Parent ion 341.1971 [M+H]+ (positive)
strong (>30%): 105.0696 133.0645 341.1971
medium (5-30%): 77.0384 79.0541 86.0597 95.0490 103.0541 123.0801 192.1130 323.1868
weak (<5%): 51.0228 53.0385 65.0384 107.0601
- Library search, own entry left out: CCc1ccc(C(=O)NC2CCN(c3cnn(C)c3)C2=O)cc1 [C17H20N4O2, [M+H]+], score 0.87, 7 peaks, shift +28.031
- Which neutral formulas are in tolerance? C19H24N4O2 (-0.3 ppm), C11H28N6O4S (+1.6 ppm), C13H30Cl2N6 (-3.2 ppm), C18H28O6 (+3.6 ppm); 18 CHNOPSFCl formulas within 5 ppm
- Assigned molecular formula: C19H24N4O2
- What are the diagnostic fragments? 77.0384 = phenyl
- Enter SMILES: Cc1ccc(C)c(C(=O)NCc2nc(C)cc(N3CCOCC3)n2)c1
- MS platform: Orbitrap ID-X, MSn scans merged into one pseudo-MS2
- Which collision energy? stepped or merged NCE 20/40/45/60
